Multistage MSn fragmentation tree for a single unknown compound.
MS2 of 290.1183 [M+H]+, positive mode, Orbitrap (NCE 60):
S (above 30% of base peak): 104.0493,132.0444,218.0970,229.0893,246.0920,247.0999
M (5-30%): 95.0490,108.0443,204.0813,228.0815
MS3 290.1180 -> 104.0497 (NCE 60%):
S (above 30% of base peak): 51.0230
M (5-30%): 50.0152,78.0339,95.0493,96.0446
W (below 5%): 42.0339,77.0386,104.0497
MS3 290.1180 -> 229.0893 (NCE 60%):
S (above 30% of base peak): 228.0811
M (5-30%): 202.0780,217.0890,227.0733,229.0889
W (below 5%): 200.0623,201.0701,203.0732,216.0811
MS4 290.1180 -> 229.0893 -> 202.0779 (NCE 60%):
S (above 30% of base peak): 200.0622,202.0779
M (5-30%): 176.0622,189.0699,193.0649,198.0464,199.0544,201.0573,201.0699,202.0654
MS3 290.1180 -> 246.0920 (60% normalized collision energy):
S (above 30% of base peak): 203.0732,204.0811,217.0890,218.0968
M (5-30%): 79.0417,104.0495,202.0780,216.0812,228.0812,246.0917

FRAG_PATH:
C19H16NO2+ -(C12H10O2)-> C7H6N+
C19H16NO2+ -(C2H5O2)-> C17H11N+ -(CHN)-> C16H10+
C19H16NO2+ -(C2H4O)-> C17H12NO+
1. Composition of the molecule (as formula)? C19H15NO2
2. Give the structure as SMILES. COc1ccc2cc(C(=O)C=Cc3cccnc3)ccc2c1
